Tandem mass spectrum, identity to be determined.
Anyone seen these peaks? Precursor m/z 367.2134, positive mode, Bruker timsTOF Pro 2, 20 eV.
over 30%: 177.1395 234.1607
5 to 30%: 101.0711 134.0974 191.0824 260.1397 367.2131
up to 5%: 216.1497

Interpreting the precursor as [M+H]+ gives M = 367.2134 - 1.0073, i.e. 366.2061 Da.
formula_candidates=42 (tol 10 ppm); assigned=C21H26N4O2; error=+1.5 ppm; rdbe=11
Fragment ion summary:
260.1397 C14H18N3O2+, loss of C7H9N
234.1607 C13H20N3O+, loss of C8H7NO
191.0824 C10H11N2O2+, loss of C11H16N2
177.1395 C11H17N2+, loss of C10H10N2O2
134.0974 C9H12N+, loss of C12H15N3O2
101.0711 C4H9N2O+, loss of C17H18N2O
Taken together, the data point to 1-benzyl-3-[2-(4-methyl-2-phenylpiperazin-1-yl)-2-oxoethyl]urea (C21H26N4O2; CN1CCN(C(=O)CNC(=O)NCc2ccccc2)C(c2ccccc2)C1).
